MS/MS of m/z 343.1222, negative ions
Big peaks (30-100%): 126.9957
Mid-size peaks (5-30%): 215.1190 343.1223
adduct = [M-H]-
neutral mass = 344.1292
candidate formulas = C19H21ClN2O2 (+0.9 ppm), C14H26F2O3S2 (+1.0 ppm), C9H24N6O4S2 (-1.7 ppm), C22H17FN2O (-8.8 ppm); 70 CHNOPSFCl formulas within 10 ppm
formula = C19H21ClN2O2
smiles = OC(CNCCc1c[nH]c2ccccc12)COc1ccc(Cl)cc1
instrument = Bruker timsTOF Pro 2
collision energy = 20 eV
ccs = 178.6
